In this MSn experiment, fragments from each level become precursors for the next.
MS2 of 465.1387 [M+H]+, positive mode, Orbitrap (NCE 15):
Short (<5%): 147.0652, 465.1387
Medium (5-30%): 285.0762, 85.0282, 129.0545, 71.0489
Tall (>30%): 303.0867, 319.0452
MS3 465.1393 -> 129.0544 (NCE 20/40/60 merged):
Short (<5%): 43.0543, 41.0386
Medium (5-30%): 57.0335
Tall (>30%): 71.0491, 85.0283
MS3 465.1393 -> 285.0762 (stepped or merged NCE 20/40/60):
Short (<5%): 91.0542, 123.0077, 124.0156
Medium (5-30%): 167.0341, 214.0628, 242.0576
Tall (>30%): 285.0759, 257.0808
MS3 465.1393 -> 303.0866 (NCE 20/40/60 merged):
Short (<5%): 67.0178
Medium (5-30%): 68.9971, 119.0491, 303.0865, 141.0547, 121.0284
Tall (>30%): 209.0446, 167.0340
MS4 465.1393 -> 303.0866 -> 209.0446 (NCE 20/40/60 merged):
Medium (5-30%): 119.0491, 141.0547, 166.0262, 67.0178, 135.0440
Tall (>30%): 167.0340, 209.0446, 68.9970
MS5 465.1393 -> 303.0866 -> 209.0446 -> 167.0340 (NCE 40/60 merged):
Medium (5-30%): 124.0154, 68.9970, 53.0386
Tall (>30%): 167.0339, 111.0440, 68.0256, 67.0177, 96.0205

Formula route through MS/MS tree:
C22H25O11+ -(C16H16O8)-> C6H9O3+
C22H25O11+ -(C6H12O6)-> C16H13O5+
C22H25O11+ -(C6H10O5)-> C16H15O6+ -(C6H6O)-> C10H9O5+ -(C2H2O)-> C8H7O4+
{"formula": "C22H24O11", "smiles": "OC1C(CO)OC(OC2C=CC(O)(c3cc(=O)c4c(O)cc(OC)cc4o3)C=C2)C(O)C1O"}
